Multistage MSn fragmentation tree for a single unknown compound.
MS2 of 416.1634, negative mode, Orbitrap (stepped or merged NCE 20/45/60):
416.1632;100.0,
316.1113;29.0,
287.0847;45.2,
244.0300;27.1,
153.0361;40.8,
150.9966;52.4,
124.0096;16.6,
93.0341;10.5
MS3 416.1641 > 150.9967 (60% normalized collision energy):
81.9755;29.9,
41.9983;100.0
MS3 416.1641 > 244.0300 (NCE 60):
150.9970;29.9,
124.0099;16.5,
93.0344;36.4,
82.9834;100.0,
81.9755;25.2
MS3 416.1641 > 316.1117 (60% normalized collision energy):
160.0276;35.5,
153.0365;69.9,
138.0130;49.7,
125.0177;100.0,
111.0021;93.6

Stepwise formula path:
C21H26N3O4S- -(C15H23NO3)-> C6H3N2OS-
C21H26N3O4S- -(C9H18NO2)-> C12H8N2O2S-
C21H26N3O4S- -(C5H8O2)-> C16H18N3O2S-
ADDUCT: [M-H]-
FORMULA: C21H27N3O4S
SMILES: CC(C)Oc1ccc(C(=O)Nc2nc3c(s2)CN(C(=O)OC(C)(C)C)CC3)cc1
NAME: autogramin-2
